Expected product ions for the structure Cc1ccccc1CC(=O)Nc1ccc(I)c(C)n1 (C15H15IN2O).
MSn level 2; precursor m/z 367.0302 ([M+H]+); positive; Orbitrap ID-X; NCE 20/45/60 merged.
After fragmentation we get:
234.9724:100[C6H8IN2+] 105.0695:66[C8H9+] 108.0678:52[C6H8N2+] 367.0299:49[C15H16IN2O+] 349.0193:8[C15H14IN2+] 97.0393:4 79.0538:3[C6H7+] 81.0569:3 115.0538:2[C9H7+] 107.0601:2[C6H7N2+]
